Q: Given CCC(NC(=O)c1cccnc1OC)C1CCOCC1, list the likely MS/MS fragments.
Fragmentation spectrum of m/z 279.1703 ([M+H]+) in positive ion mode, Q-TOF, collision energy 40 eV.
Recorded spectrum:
136.0401 (999), 108.0449 (44), 106.0293 (42), 80.0499 (71), 78.0342 (112)
